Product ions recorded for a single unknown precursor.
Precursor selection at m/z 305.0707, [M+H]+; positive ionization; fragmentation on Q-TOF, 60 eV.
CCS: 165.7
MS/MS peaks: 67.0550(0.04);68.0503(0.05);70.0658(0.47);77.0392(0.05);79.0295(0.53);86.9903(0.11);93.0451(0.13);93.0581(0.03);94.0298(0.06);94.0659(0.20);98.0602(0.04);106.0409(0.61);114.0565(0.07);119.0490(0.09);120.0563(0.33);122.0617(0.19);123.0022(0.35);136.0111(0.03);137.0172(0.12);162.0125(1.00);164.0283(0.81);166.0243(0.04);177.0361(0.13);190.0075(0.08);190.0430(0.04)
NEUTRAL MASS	304.0630
PRECURSOR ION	C13H13N4O3S+
FRAGMENTS	190.0075 C8H4N3OS+; 164.0283 C7H6N3S+; 162.0125 C7H4N3S+; 137.0172 C6H5N2S+; 123.0022 C5H3N2S+; 114.0565 C5H8NO2+; 79.0295 C4H3N2+; 70.0658 C4H8N+
DIAGNOSTIC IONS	70.0658 = pyrrolinium (proline/pyrrolidine immonium)
FORMULA	C13H12N4O3S
RDBE	10
GROUPS	carboxylic acid, amide, pyrrolidine, thiazole, pyrimidine
SMILES	O=C(O)C1CCCN1C(=O)c1cnc(-c2ncccn2)s1
